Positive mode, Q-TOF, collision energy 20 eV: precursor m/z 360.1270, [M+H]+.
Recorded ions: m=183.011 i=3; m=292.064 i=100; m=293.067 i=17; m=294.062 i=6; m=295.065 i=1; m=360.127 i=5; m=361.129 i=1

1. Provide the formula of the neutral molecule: C19H21NO4S
2. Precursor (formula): C19H22NO4S+
3. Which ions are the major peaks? 292.064 C14H14NO4S+
4. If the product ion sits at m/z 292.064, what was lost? C5H8
5. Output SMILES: CS(=O)(=O)c1cccc(C(=O)Nc2cccc(OC3CCCC3)c2)c1
